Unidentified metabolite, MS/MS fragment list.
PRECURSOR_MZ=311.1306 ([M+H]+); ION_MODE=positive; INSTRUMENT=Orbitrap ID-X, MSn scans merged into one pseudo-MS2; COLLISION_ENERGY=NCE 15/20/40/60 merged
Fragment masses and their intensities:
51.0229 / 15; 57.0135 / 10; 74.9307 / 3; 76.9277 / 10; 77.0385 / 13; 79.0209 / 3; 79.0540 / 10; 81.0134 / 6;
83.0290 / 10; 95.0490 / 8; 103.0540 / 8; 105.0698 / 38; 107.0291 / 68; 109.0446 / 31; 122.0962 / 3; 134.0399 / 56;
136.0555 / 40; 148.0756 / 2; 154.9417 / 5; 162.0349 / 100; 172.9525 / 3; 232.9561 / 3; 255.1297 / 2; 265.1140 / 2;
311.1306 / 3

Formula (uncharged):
C17H15FN4O
Annotation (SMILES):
O=C(NCCc1ccccc1)c1cn(-c2cccc(F)c2)nn1
